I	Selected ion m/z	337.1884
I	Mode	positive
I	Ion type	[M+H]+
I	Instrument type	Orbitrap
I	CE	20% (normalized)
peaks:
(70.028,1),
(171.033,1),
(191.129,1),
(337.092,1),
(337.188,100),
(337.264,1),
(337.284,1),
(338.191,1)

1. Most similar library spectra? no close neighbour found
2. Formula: C17H20N8
3. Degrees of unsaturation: 12
